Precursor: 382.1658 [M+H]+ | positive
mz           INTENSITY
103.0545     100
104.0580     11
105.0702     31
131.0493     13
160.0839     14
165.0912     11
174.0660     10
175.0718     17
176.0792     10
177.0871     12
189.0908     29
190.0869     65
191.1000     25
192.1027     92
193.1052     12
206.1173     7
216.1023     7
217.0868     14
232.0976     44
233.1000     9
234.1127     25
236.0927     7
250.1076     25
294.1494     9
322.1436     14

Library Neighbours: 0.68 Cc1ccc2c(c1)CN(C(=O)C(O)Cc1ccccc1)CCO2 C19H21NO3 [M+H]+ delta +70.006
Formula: C22H23NO5
Precursor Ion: C22H24NO5+
Smiles: COc1cc2c(cc1OC)C(CC(=O)O)N(C(=O)C1Cc3ccccc31)CC2
Instrument: Bruker timsTOF Pro 2
Collision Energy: 40 eV
Ccs: 193.8
